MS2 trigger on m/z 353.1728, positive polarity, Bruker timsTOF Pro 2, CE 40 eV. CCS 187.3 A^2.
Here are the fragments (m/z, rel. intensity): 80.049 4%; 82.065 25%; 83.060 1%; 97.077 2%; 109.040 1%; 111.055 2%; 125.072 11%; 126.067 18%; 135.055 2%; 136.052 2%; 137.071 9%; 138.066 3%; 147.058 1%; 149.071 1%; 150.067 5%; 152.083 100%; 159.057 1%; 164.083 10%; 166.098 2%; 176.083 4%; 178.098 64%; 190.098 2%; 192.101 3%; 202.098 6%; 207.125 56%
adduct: [M+H]+
formula: C18H20N6O2
name: 2-{[4-(4-methyl-3-oxo-3,4-dihydropyrazin-2-yl)piperazin-1-yl]methyl}-3,4-dihydroquinazolin-4-one
smiles: Cn1ccnc(N2CCN(Cc3nc4ccccc4c(=O)[nH]3)CC2)c1=O
